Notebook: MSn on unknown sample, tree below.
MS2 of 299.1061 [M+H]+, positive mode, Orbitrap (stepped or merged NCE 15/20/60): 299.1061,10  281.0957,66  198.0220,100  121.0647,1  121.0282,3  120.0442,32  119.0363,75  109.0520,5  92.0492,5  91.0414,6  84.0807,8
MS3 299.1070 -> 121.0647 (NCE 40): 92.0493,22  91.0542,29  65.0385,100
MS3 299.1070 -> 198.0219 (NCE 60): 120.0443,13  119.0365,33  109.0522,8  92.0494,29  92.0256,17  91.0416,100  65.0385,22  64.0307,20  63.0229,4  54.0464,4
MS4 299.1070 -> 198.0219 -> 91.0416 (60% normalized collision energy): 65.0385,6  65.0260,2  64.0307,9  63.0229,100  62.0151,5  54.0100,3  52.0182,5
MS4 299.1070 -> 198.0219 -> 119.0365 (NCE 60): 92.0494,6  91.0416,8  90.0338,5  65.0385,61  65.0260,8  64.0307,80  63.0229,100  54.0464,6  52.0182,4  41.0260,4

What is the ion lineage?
C13H19N2O4S+ -(C5H11NO)-> C8H8NO3S+ -(C2H3O3S)-> C6H5N+
C13H19N2O4S+ -(C5H11NO)-> C8H8NO3S+ -(CH3O2S)-> C7H5NO+
Question: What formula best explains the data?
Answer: C13H18N2O4S
Question: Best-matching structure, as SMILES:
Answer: O=S(C)(=O)Nc1ccc(C(=O)NCC2(O)CCC2)cc1
